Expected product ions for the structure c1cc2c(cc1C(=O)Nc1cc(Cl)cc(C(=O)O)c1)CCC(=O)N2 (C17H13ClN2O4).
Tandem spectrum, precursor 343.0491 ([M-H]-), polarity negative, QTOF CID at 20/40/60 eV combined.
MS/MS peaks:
# M/Z  height  ion
89.028  8  C6H3N-
146.062  10  C9H8NO-
263.083  55  C16H11N2O2-
297.043  8  C16H10ClN2O2-
299.061  76  C16H12ClN2O2-
343.050  100  C17H12ClN2O4-
